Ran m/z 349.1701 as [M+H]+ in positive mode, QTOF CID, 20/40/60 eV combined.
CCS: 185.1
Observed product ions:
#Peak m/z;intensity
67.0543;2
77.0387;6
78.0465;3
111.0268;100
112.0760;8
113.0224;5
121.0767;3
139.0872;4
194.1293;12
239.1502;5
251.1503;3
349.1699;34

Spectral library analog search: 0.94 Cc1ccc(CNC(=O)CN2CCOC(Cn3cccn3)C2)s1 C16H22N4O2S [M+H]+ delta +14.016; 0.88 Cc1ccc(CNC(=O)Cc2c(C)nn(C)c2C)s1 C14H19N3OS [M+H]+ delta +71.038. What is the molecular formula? C17H24N4O2S. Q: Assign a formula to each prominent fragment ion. 239.1502 C11H19N4O2+; 194.1293 C10H16N3O+; 139.0872 C7H11N2O+; 112.0760 C6H10NO+; 111.0268 C6H7S+. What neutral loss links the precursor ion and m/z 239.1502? C6H6S. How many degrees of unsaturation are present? 8. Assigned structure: Cc1cnn(CC2CN(CC(=O)NCc3ccc(C)s3)CCO2)c1. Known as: 2-{2-[(4-methyl-1H-pyrazol-1-yl)methyl]morpholin-4-yl}-N-[(5-methylthiophen-2-yl)methyl]acetamide.
